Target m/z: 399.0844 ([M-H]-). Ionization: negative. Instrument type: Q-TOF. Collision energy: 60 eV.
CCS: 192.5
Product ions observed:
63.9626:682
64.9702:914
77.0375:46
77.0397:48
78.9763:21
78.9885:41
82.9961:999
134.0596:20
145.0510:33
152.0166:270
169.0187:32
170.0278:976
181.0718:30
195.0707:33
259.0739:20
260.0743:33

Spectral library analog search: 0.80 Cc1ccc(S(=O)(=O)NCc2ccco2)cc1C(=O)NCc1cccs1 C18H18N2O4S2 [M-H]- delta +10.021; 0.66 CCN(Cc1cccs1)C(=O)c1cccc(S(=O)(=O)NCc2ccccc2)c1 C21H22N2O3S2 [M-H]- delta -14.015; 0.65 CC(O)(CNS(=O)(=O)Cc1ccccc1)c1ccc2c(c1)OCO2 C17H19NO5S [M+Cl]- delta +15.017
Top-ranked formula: C20H20N2O3S2
Precursor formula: C20H19N2O3S2-
Enter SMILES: Cc1ccc(S(=O)(=O)NCc2ccccc2)cc1C(=O)NCc1cccs1
